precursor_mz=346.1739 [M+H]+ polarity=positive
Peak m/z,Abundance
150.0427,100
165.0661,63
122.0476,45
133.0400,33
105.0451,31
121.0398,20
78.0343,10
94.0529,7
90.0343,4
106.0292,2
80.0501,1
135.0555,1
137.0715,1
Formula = C16H22F3N3O2
Fragments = 165.0661 C8H9N2O2+; 150.0427 C7H6N2O2+; 122.0476 C6H6N2O+
Smiles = COc1ccc(NC(=O)N2CCC(C(F)(F)F)C(C)(C)C2)c(C)n1
Instrument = Bruker timsTOF Pro 2
Collision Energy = 60 eV
Ccs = 180.8
